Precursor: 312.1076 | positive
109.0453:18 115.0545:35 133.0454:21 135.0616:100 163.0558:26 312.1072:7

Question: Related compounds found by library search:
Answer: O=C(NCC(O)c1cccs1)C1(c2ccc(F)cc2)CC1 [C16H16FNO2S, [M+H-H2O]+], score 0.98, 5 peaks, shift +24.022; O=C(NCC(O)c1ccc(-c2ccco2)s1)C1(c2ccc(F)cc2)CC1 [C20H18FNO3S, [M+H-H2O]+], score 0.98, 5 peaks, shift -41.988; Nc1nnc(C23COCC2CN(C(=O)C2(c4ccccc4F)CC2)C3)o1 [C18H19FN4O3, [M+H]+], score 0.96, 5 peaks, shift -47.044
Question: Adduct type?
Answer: [M+H]+
Question: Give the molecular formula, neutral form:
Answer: C15H18FNO3S
Question: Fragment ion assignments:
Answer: 163.0558 C10H8FO+, 135.0616 C9H8F+, 133.0454 C9H6F+, 115.0545 C9H7+, 109.0453 C7H6F+
Question: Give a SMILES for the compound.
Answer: CC1C(NC(=O)C2(c3ccccc3F)CC2)CCS1(=O)=O
Question: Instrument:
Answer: Bruker timsTOF Pro 2
Question: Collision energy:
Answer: 20/40/60 eV combined
Question: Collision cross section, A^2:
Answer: 167.2
